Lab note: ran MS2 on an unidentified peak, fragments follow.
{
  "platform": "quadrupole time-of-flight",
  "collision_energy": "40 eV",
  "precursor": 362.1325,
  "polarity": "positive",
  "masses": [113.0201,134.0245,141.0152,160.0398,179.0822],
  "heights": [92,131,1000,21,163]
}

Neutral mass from [M+H]+: 362.1325 - 1.0073 = 361.1252 Da.
Mass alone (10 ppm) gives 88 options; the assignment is C18H17F2N3O3, error +3.9 ppm, RDBE 11.
Fragment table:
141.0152 C7H3F2O+, loss of C11H15N3O2
113.0201 C6H3F2+, loss of C12H15N3O3
The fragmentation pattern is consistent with CN(C)C(=O)c1ncoc1C1C2CC1N(C(=O)c1cc(F)ccc1F)C2, formula C18H17F2N3O3.
